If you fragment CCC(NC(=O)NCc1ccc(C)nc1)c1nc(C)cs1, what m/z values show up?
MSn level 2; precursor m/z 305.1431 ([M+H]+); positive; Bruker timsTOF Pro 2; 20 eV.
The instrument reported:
106.065,2;123.092,9;140.053,100;149.071,9;157.080,28;166.098,4;183.059,16
